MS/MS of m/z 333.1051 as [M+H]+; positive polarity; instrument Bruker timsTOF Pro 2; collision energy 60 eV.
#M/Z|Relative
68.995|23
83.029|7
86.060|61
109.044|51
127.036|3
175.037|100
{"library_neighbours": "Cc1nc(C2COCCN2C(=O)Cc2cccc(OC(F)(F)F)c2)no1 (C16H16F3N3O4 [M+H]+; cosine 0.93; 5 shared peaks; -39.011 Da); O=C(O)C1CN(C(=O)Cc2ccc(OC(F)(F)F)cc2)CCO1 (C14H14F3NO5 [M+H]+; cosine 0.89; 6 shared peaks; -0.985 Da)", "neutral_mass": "332.0984", "formula": "C14H15F3N2O4", "fragments": "175.037 C8H6F3O+; 127.036 C7H5F2+; 86.060 C4H8NO+; 68.995 CF3+", "smiles": "NC(=O)C1CN(C(=O)Cc2ccc(OC(F)(F)F)cc2)CCO1", "name": "4-{2-[4-(trifluoromethoxy)phenyl]acetyl}morpholine-2-carboxamide"}
